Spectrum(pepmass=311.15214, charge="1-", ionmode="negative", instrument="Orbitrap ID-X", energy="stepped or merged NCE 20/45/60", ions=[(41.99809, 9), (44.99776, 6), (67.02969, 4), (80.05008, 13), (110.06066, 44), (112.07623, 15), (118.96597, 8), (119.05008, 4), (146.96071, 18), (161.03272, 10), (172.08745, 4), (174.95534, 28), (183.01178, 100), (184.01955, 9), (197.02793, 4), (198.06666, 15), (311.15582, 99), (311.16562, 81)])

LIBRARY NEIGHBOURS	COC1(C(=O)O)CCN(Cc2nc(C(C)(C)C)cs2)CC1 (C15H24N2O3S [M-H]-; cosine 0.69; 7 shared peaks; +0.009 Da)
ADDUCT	[M-H]-
FORMULA	C17H20N4O2
FRAGMENTS	198.06666 C11H8N3O-; 110.06066 C6H8NO-; 80.05008 C5H6N-; 67.02969 C3H3N2-; 41.99809 CNO-
SMILES	O=C(Nc1cccc(Cn2cccn2)c1)N1C2CCC1COC2
